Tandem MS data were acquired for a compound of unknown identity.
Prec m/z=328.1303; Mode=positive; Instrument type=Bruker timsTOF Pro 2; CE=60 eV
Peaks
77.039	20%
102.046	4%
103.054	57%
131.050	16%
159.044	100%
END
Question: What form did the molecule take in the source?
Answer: [M+H]+
Question: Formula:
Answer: C17H17N3O4
Question: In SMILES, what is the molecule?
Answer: Cc1nc(C2COCCN2C(=O)c2c(C)oc3ccccc23)no1
